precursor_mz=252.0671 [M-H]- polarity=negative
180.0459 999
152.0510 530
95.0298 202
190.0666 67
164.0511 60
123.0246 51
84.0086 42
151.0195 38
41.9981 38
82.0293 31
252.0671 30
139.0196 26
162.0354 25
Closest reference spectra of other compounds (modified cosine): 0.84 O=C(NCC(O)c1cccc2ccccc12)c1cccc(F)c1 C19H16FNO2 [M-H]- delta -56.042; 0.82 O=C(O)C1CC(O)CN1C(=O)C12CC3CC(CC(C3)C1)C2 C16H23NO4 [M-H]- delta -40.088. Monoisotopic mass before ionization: 253.0750. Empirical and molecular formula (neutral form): C12H12FNO4. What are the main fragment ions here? 190.0666 C11H9FNO-; 180.0459 C12H6NO-; 152.0510 C11H6N-; 123.0246 C7H4FO-; 95.0298 C6H4F-; 84.0086 C3H2NO2-; 82.0293 C4H4NO-; 41.9981 CNO-. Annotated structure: O=C(O)C1CC(O)CN1C(=O)c1ccc(F)cc1. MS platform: Orbitrap ID-X. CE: 30% (normalized).
